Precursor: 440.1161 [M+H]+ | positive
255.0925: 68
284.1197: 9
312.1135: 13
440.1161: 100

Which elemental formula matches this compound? C23H19ClFN3O3. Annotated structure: CC(=NNC(=O)COc1ccccc1Cl)c1ccc(NC(=O)c2cccc(F)c2)cc1. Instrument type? Orbitrap ID-X. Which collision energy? NCE 20.
